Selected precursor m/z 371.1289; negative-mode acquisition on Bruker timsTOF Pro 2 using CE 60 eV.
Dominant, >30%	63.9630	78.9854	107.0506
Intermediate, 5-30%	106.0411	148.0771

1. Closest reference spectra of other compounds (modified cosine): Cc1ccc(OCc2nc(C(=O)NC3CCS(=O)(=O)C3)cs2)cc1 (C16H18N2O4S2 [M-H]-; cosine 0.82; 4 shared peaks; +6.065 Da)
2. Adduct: [M+HCOO]-
3. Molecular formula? C15H22N2O4S
4. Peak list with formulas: 107.0506 C7H7O-; 78.9854 CH3O2S-; 63.9630 O2S-
5. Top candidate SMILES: Cc1ccc2c(c1)C(NC(=O)NCC(C)(C)S(C)(=O)=O)CO2
